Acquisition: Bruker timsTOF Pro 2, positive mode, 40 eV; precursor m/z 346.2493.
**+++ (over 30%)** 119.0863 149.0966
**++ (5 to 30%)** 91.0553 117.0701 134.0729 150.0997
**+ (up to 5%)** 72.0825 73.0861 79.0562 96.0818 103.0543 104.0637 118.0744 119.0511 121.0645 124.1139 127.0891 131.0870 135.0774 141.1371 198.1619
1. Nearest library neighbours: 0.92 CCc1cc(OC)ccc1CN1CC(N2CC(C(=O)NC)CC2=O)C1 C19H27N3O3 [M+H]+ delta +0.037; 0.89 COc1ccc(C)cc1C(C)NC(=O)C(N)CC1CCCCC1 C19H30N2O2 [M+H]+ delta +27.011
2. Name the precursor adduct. [M+H]+
3. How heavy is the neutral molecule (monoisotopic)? 345.2416
4. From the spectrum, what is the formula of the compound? C20H31N3O2
5. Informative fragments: 91.0553 = benzyl/tropylium
6. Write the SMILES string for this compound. COc1ccc(C)cc1C(C)NCC(=O)NC1CCN(C2CC2)CC1
